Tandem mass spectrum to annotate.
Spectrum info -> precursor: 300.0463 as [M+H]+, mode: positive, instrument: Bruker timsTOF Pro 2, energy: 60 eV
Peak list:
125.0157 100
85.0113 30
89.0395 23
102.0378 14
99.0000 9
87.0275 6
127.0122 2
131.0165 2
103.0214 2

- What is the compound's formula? C13H14ClNO3S
- Identity: 3-[2-(3-chlorophenyl)acetamido]thiolane-3-carboxylic acid
- SMILES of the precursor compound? O=C(Cc1cccc(Cl)c1)NC1(C(=O)O)CCSC1
